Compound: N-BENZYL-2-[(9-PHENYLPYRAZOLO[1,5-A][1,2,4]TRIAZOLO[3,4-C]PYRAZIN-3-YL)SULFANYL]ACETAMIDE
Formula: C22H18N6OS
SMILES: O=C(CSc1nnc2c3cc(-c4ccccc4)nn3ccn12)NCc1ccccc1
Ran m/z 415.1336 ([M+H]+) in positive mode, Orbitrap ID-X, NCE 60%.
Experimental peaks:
strong (>30%): 91.054
medium (5-30%): 206.071 212.082 236.093 238.043 252.046 266.050 280.066
